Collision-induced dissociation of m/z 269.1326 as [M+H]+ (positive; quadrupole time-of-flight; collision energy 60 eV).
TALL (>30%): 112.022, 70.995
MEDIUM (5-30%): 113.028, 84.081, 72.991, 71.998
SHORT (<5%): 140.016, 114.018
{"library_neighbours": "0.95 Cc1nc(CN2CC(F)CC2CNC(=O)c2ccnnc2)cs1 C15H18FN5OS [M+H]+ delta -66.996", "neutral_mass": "268.1245", "formula": "C13H20N2O2S", "fragments": "112.022 C5H6NS+; 84.081 C5H10N+", "diagnostic_ions": "84.081 = tetrahydropyridinium (piperidine type)", "smiles": "CCOC1CCN(C(=O)Cc2csc(C)n2)CC1"}
